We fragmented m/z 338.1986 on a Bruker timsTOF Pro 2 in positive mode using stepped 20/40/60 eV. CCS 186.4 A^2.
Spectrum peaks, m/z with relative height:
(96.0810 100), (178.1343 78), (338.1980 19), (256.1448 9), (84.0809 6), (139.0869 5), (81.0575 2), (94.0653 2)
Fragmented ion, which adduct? [M+H]+. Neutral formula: C19H23N5O. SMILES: Cc1ccc(-c2nnc(CN3CCCC3Cn3cc(C)cn3)o2)cc1. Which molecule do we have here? 2-({2-[(4-methyl-1H-pyrazol-1-yl)methyl]pyrrolidin-1-yl}methyl)-5-(4-methylphenyl)-1,3,4-oxadiazole.
